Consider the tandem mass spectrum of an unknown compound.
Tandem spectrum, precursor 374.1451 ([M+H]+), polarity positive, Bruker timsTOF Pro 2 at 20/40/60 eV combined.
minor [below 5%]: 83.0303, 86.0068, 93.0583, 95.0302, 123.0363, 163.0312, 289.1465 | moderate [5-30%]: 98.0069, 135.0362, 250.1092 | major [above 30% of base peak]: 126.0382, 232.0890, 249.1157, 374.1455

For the [M+H]+ case the neutral comes to 374.1451 - 1.0073 = 373.1378 Da.
Candidates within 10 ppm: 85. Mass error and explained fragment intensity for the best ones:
C18H20FN5OS +1.5 ppm, 100%
C16H25FN3O2PS -2.9 ppm, 100%
C17H25ClFN3OS -3.4 ppm, 100%
Rather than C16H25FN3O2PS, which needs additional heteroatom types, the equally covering C18H20FN5OS is selected (+1.5 ppm, RDBE 11).
What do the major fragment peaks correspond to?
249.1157 C12H14FN4O+, loss of C6H7NS
232.0890 C12H11FN3O+, loss of C6H10N2S
Cleaved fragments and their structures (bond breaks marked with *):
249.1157 *NC(=O)c1nc(CCC)n(-c2ccccc2F)n1
232.0890 *C(=O)c1nc(CCC)n(-c2ccccc2F)n1
Our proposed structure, CCCc1nc(C(=O)NC(CC)c2nccs2)nn1-c1ccccc1F, matches the formula C18H20FN5OS.
